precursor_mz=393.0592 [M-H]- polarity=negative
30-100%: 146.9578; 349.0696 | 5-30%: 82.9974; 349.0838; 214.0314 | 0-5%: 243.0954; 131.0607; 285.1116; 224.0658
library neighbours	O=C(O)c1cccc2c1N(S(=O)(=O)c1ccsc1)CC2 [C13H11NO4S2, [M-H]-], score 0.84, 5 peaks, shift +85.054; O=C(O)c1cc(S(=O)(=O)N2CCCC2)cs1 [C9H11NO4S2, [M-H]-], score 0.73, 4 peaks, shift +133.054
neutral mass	394.0657
formula	C17H18N2O5S2
smiles	Cc1cccc(C(=O)N2CCCC2)c1NS(=O)(=O)c1csc(C(=O)O)c1
instrument	Bruker timsTOF Pro 2
collision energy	40 eV
ccs	180.9
